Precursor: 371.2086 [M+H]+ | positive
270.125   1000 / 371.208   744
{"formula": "C20H26N4O3", "precursor_ion": "C20H27N4O3+", "smiles": "N1(CC(=O)N(CC)CC)CCN(C(=O)c2cc(-c3ccccc3)on2)CC1", "instrument": "Bruker timsTOF Pro 2", "collision_energy": "20 eV", "ccs": "199.7"}
